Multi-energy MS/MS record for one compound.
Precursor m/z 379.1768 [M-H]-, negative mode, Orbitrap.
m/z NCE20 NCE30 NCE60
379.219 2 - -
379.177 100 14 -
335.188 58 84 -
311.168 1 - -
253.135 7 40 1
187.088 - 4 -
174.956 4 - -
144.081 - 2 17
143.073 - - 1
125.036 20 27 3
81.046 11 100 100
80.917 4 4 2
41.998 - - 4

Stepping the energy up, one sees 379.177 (C21H23N4O3-) lose its lead to 81.046 (C4H5N2-).
1. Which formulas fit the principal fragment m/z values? 335.188 C20H23N4O-; 253.135 C16H17N2O-; 144.081 C10H10N-; 125.036 C5H5N2O2-; 81.046 C4H5N2-
2. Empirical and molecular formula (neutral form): C21H24N4O3
3. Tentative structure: Cc1cc(C)c2cc(C(=O)N3CCC(n4ncc(C(=O)O)c4C)CC3)[nH]c2c1
